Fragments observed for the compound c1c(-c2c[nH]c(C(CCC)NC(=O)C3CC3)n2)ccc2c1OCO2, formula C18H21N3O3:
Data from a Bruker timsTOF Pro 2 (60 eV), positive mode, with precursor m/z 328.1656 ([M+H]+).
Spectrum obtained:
104.050 86 C7H6N+
116.050 28
131.061 28 C8H7N2+
132.045 79
135.045 14
143.061 17 C9H7N2+
144.045 26
144.068 27 C9H8N2+
147.045 86
161.048 32
170.084 17 C11H10N2+
172.063 19 C10H8N2O+
174.056 22
185.108 26 C12H13N2+
201.066 100 C11H9N2O2+
202.074 84 C11H10N2O2+
214.074 21 C12H10N2O2+
227.082 19 C13H11N2O2+
228.089 23 C13H12N2O2+
CCS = 184.5
